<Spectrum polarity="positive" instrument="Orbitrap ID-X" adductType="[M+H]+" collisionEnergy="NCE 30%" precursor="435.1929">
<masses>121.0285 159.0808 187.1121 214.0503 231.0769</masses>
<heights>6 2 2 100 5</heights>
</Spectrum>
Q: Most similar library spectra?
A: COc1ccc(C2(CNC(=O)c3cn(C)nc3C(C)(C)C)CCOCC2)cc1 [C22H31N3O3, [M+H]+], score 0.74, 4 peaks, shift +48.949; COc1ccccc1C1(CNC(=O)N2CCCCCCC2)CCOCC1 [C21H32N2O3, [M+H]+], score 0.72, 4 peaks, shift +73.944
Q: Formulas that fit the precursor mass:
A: C18H32ClN4O4P (+1.5 ppm), C24H32FO2PS (+2.7 ppm), C25H26N2O5 (+3.3 ppm), C23H28F2N2O2S (+3.8 ppm); 86 CHNOPSFCl formulas within 5 ppm
Q: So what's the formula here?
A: C25H26N2O5
Q: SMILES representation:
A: COc1ccc(C2(CNC(=O)c3ccc(NC(=O)c4ccco4)cc3)CCOCC2)cc1
Q: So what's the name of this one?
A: JW 55
